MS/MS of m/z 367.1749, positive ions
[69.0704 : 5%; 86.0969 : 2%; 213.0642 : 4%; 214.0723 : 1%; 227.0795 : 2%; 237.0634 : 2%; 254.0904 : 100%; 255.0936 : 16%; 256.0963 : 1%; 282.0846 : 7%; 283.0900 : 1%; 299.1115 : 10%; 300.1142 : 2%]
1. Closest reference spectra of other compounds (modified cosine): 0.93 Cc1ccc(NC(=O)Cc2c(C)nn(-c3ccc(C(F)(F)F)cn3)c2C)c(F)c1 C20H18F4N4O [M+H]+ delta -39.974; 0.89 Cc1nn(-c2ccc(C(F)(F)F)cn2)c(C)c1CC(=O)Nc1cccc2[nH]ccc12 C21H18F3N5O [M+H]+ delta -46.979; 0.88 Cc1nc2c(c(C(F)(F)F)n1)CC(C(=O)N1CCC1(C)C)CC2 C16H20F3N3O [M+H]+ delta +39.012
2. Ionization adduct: [M+H]+
3. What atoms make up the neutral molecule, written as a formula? C18H21F3N4O
4. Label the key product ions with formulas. 299.1115 C13H14F3N4O+; 282.0846 C13H11F3N3O+; 254.0904 C12H11F3N3+
5. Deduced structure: Cc1nn(-c2ccc(C(F)(F)F)cn2)c(C)c1CC(=O)NC(C)C1CC1
6. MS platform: Bruker timsTOF Pro 2
7. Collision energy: 40 eV
8. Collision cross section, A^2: 192.3
